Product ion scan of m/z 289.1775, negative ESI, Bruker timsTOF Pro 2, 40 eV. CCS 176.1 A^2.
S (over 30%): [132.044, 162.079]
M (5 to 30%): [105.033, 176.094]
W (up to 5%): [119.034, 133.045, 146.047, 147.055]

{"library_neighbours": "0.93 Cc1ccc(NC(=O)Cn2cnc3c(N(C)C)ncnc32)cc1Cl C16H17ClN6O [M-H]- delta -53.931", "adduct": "[M-H]-", "candidate_formulas": "C14H30N2S2 (-0.9 ppm), C13H26N2O5 (+2.1 ppm), C14H22N6O (-2.5 ppm), C13H27ClN4O (-8.8 ppm); 11 CHNOPSFCl formulas within 10 ppm", "formula": "C14H22N6O", "groups": "amide; imidazole; pyrimidine", "smiles": "CN(C)c1ncnc2c1ncn2CC(=O)NCC(C)(C)C"}
